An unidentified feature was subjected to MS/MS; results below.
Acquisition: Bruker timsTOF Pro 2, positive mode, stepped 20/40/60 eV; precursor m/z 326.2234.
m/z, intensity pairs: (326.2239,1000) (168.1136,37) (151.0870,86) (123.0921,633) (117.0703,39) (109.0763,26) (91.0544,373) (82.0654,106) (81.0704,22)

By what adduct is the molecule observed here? [M+H]+. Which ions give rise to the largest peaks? 168.1136 C8H14N3O+; 151.0870 C8H11N2O+; 123.0921 C7H11N2+; 117.0703 C9H9+; 91.0544 C7H7+. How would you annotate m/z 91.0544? C7H7+. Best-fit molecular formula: C20H27N3O. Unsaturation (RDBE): 9. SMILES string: Cc1nn(C)c(C)c1CC(=O)NCC1(c2ccccc2)CCCC1.
